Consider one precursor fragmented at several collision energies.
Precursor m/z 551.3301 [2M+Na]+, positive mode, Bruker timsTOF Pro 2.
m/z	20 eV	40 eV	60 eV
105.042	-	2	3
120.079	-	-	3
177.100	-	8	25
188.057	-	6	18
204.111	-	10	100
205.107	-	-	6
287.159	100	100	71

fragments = 287.159 C12H20N6NaO+; 188.057 C8H6N5O+; 177.100 C8H14N2NaO+
formula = C12H20N6O
smiles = CCC1CCCN1C(=O)NCc1nnnn1C1CC1
